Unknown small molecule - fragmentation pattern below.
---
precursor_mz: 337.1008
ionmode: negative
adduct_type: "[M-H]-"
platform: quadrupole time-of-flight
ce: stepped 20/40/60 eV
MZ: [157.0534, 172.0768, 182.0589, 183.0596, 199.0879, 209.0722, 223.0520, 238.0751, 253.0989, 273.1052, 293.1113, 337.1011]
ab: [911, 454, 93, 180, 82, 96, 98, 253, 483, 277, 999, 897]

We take [M-H]-, so the intact neutral weighs 337.1008 + 1.0073 = 338.1081 Da.
Mass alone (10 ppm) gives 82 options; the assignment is C16H16F2N2O4, error +0.8 ppm, RDBE 9.
Formulas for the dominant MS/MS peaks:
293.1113 C15H15F2N2O2-, loss of carbon dioxide (CO2)
238.0751 C14H10N2O2-, loss of C2H5F2O2
209.0722 C13H9N2O-, loss of C3H6F2O3
172.0768 C11H10NO-, loss of C5H5F2NO3
157.0534 C10H7NO-, loss of C6H8F2NO3
Portions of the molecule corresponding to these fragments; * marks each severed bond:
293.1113 *C(CC(F)F)NC(=O)c1cc2ccc(OC)cc2nc1C
172.0768 *c1cc2ccc(OC)cc2nc1C
Everything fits COc1ccc2cc(C(=O)NC(CC(F)F)C(=O)O)c(C)nc2c1, a C16H16F2N2O4 molecule.
